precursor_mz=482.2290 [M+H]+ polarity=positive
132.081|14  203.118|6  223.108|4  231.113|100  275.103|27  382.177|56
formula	C26H31N3O6
fragments	382.177 C21H24N3O4+, 275.103 C14H15N2O4+, 231.113 C13H15N2O2+, 203.118 C12H15N2O+, 132.081 C9H10N+
neutral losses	C5H8O2 (a Boc group, as isobutene + CO2) to 382.177
groups	amide; carbamate; benzene ring
smiles	CC(NC(=O)C1Cc2ccccc2CN1C(=O)OC(C)(C)C)C(=O)Nc1ccc2c(c1)OCCO2
instrument	Orbitrap ID-X
collision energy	NCE 15%
